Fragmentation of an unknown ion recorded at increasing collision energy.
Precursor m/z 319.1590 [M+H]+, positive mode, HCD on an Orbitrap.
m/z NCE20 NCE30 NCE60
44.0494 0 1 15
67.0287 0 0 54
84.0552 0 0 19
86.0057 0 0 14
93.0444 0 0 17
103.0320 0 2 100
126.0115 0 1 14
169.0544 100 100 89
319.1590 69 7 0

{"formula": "C16H22N4OS", "smiles": "Cc1ccc(C(C)C)c(OCCSc2nc(N)cc(N)n2)c1"}
